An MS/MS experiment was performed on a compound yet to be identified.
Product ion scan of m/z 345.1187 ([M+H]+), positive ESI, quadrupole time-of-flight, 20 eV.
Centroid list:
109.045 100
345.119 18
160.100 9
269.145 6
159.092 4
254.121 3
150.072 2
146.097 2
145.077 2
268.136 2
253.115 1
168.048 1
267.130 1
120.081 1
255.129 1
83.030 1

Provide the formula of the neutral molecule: C17H17FN4OS
Exam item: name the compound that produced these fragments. 1-(2,6-dimethylphenyl)-5-{[(4-fluorophenyl)methanesulfinyl]methyl}-1H-1,2,3,4-tetrazole
SMILES: Cc1cccc(C)c1-n1nnnc1CS(=O)Cc1ccc(F)cc1
